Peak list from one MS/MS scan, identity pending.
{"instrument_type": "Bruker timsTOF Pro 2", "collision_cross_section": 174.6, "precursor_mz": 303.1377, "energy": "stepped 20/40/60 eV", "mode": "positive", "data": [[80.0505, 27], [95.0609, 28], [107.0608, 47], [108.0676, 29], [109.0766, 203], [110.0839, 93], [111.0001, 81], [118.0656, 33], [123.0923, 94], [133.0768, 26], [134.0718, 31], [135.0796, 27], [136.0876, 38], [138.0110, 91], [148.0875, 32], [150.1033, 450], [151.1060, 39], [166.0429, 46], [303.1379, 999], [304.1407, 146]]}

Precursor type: [M+H]+
Which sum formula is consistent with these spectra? C16H19ClN4
Any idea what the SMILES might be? c1c(Cl)cccc1N1CCN(c2nc(C)cnc2C)CC1
